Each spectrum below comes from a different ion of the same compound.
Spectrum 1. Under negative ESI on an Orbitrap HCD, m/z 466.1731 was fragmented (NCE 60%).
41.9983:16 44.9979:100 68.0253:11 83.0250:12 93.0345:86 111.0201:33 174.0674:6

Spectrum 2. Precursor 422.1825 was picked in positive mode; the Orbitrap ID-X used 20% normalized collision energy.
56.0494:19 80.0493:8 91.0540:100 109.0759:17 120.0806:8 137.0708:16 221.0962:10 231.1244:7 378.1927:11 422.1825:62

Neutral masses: 421.1749 from 466.1731 as [M+HCOO]-; 421.1752 from 422.1825 as [M+H]+.
- Which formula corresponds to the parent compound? C22H23N5O4
- Formula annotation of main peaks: from the [M+H]+ precursor, 378.1927 C21H24N5O2+, 137.0708 C7H9N2O+, 120.0806 C8H10N+, 91.0540 C7H7+, 56.0494 C3H6N+
- Elucidated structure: O=C(NCC(=O)N1CC(n2cc(COc3ccccc3)nn2)C1)OCc1ccccc1
